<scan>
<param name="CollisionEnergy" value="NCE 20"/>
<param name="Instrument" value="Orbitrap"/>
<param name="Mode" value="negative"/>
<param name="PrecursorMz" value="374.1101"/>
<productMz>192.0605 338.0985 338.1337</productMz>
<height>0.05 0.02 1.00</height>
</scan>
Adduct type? [M+Cl]-
How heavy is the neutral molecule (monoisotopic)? 339.1405
Top-ranked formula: C19H21N3OS
Assign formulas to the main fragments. 338.1337 C19H20N3OS-; 192.0605 C9H10N3S-
What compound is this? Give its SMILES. c1ccc(-c2cnc(CCNC(=O)C(CC)c3ccccc3)[nH]2)s1
